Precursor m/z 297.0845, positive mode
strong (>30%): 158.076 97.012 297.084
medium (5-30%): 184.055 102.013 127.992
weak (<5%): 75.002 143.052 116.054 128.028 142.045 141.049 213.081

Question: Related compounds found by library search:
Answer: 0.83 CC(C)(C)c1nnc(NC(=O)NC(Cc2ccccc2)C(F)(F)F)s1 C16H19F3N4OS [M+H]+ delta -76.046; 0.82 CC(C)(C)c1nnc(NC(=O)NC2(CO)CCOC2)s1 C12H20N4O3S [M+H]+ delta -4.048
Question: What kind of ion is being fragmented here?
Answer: [M+H]+
Question: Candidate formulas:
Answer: C9H17N2O7P (-0.4 ppm), C12H16N4OS2 (+2.3 ppm), C13H16ClF3O2 (-6.3 ppm), C7H16F4N4S2 (+6.7 ppm), C9H17F4O4P (-9.6 ppm); 55 CHNOPSFCl formulas within 10 ppm
Question: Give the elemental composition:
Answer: C12H16N4OS2
Question: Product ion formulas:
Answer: 184.055 C7H10N3OS+; 158.076 C6H12N3S+; 127.992 C3H2N3OS+; 102.013 C2H4N3S+; 97.012 C5H5S+
Question: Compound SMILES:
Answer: CC(C)(C)c1nnc(NC(=O)NCc2cccs2)s1
Question: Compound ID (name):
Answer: 3-(5-tert-butyl-1,3,4-thiadiazol-2-yl)-1-[(thiophen-2-yl)methyl]urea
Question: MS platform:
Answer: Bruker timsTOF Pro 2
Question: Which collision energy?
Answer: stepped 20/40/60 eV
Question: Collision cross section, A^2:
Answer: 170.9
